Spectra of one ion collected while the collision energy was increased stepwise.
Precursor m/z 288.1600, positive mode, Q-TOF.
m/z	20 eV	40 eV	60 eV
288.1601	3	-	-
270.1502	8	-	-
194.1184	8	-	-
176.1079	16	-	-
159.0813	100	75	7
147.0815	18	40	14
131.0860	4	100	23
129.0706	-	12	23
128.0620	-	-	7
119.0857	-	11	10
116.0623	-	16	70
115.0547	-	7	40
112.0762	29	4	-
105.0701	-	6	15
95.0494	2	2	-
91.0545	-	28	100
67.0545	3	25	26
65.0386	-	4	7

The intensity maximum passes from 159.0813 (C11H11O+) at low energy to 91.0545 (C7H7+) at high energy.
{"adduct": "[M+H]+", "fragments": "176.1079 C11H14NO+, 159.0813 C11H11O+, 147.0815 C10H11O+, 131.0860 C10H11+, 129.0706 C10H9+, 119.0857 C9H11+, 116.0623 C9H8+, 115.0547 C9H7+", "formula": "C17H21NO3", "smiles": "c1ccc(CC(CNC(=O)C2CC=CC2)C(=O)O)cc1C"}
